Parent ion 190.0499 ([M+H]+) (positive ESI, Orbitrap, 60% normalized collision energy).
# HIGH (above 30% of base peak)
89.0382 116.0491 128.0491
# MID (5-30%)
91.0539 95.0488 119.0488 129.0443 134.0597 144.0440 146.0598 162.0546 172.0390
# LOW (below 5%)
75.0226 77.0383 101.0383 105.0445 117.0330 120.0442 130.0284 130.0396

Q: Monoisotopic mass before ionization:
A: 189.0426
Q: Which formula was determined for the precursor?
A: C10H8NO3+
Q: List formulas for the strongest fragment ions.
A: 172.0390 C10H6NO2+; 162.0546 C9H8NO2+; 146.0598 C9H8NO+; 144.0440 C9H6NO+; 128.0491 C9H6N+; 116.0491 C8H6N+
Q: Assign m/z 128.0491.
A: C9H6N+
Q: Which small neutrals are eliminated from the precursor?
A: H2O (water) to 172.0390, CO (carbon monoxide) to 162.0546, CO2 (carbon dioxide) to 146.0598, CH2O2 (formic acid (or H2O + CO)) to 144.0440
Q: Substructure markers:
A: 77.0383 = phenyl
Q: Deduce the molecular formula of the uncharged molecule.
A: C10H7NO3
Q: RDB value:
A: 8
Q: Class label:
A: Isoquinolines and derivatives
Q: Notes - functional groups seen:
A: carboxylic acid, benzene ring, pyridine
Q: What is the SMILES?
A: O=C(O)c1c[nH]c(=O)c2ccccc12
